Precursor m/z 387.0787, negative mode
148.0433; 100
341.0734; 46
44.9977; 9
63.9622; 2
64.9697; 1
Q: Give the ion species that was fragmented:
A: [M+HCOO]-
Q: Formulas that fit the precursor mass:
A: C15H19ClN2O3S (0.0 ppm), C13H21ClF2N2S2 (+0.6 ppm), C11H9F3N8O2 (+1.3 ppm), C13H18N4O3S2 (-4.5 ppm); 51 CHNOPSFCl formulas within 5 ppm
Q: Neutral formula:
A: C15H19ClN2O3S
Q: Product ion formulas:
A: 341.0734 C15H18ClN2O3S-; 148.0433 C5H10NO2S-
Q: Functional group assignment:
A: sulfone, urea, benzene ring, aryl chloride
Q: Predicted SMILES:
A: O=C(NC1CCc2c(Cl)cccc21)N1CCCS(=O)(=O)CC1
Q: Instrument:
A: Orbitrap ID-X
Q: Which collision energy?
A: 20% (normalized)
